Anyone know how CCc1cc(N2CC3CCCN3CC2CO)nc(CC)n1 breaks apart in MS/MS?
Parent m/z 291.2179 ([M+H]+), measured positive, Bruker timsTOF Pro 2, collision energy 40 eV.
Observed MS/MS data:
[84.0809, 97]; [96.0815, 173]; [110.0967, 176]; [122.0972, 122]; [137.1079, 811]; [140.1076, 90]
[152.1188, 302]; [155.1183, 151]; [164.1187, 399]; [178.1344, 441]; [190.1344, 185]; [191.1181, 109]
[191.1407, 107]; [208.1449, 120]; [219.1487, 256]; [291.2185, 1000]
CCS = 175.1
